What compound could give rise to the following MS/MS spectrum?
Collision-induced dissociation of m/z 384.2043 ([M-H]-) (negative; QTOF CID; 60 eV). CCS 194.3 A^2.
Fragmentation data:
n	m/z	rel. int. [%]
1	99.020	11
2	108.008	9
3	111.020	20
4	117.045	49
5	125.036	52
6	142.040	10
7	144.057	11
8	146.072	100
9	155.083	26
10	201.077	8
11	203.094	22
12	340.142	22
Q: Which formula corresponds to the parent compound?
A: C20H27N5O3
Q: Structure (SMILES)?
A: CCC1(CC)NC(=O)N(CC(=O)NCc2nc3ccccc3n2C(C)C)C1=O
Q: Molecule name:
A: 2-(4,4-diethyl-2,5-dioxoimidazolidin-1-yl)-N-{[1-(propan-2-yl)-1H-1,3-benzodiazol-2-yl]methyl}acetamide
